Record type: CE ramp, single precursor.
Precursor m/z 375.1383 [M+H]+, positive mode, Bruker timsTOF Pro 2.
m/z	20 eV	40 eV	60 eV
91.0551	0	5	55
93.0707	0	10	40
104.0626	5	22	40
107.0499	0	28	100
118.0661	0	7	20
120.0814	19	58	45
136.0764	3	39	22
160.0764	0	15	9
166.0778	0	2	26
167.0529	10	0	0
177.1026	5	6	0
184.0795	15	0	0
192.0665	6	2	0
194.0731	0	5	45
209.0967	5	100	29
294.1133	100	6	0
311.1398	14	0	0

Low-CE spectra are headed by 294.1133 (C18H16NO3+); high-CE spectra are headed by 107.0499 (C7H7O+).
- Formula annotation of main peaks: 311.1398 C18H19N2O3+, 294.1133 C18H16NO3+, 184.0795 C9H14NOS+, 167.0529 C9H11OS+, 160.0764 C10H10NO+, 136.0764 C8H10NO+, 120.0814 C8H10N+, 118.0661 C8H8N+
- Elemental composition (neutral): C19H22N2O4S
- Name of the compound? 2-[2-(4-hydroxyphenyl)acetamido]-N-{[4-(methanesulfinylmethyl)phenyl]methyl}acetamide
- SMILES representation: CS(=O)Cc1ccc(CNC(=O)CNC(=O)Cc2ccc(O)cc2)cc1
